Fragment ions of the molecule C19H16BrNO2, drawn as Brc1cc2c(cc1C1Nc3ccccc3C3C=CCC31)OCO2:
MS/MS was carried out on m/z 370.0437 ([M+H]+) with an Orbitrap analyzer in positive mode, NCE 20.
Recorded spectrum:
#m/z abundance ion
106.0651 43 C7H8N+
118.0651 7 C8H8N+
130.0652 17 C9H8N+
135.0442 4 C8H7O2+
144.0809 4 C10H10N+
156.0808 8 C11H10N+
168.0810 5 C12H10N+
170.0966 40 C12H12N+
173.0599 5
212.9548 100 C8H6BrO2+
224.0709 46 C14H10NO2+
225.0787 28 C14H11NO2+
290.1179 36 C19H16NO2+
291.1258 19 C19H17NO2+
303.9971 20 C14H11BrNO2+
370.0435 33 C19H17BrNO2+
